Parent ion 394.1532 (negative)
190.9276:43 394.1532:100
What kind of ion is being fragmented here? [M+Cl]-
What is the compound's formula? C19H25N3O4
Which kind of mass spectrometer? Orbitrap ID-X
Collision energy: NCE 15%
